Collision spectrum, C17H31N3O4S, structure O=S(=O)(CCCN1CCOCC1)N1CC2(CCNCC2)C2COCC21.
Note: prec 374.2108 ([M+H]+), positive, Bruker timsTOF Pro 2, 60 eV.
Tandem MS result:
HIGH: [100.0763 [C5H10NO+]]
MID: [126.0920 [C7H12NO+], 192.0694 [C7H14NO3S+]]
LOW: [70.0654 [C4H8N+], 94.0656 [C6H8N+], 108.0812 [C7H10N+], 128.1069 [C7H14NO+], 151.1235 [C9H15N2+], 166.1241 [C10H16NO+], 181.1336 [C10H17N2O+], 229.1019 [C10H17N2O2S+]]
